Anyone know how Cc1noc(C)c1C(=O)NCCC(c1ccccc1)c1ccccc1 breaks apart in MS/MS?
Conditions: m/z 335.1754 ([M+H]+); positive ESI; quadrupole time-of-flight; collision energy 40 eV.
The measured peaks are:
#1 peak 117.0707 100 C9H9+
#2 peak 124.0401 93 C6H6NO2+
#3 peak 82.0291 71 C4H4NO+
#4 peak 115.0552 21 C9H7+
#5 peak 91.0548 21 C7H7+
#6 peak 167.0857 12 C13H11+
#7 peak 152.0626 3
#8 peak 165.0705 2 C13H9+
CCS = 181.4
